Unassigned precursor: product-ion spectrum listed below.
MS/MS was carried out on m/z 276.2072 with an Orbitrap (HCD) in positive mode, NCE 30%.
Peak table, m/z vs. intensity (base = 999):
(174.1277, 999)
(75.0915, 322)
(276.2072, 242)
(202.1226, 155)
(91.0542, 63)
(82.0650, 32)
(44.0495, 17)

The [M+H]+ assignment implies a neutral mass of 276.2072 - 1.0073 = 275.1999 Da.
Entry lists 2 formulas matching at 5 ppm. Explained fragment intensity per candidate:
C16H25N3O +0.6 ppm, 100%
C13H26FN3O2 -3.6 ppm, 23%
C16H25N3O is favoured by the fragmentation data (+0.6 ppm; RDBE 6).
Assign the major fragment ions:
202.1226 C13H16NO+, loss of C3H10N2
174.1277 C12H16N+, loss of C4H10N2O
91.0542 C7H7+, loss of C9H19N3O; benzyl/tropylium
82.0650 C5H8N+, loss of C11H18N2O
75.0915 C3H11N2+, loss of C13H15NO
Fragment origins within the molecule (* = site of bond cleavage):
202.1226 *C(=O)C1(Cc2ccccc2)CCCNC1
174.1277 *C1(Cc2ccccc2)CCCNC1
91.0542 *Cc1ccccc1
82.0650 *C1(*)CCCNC1
Our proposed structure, CN(C)N(C)C(=O)C1(Cc2ccccc2)CCCNC1, matches the formula C16H25N3O.
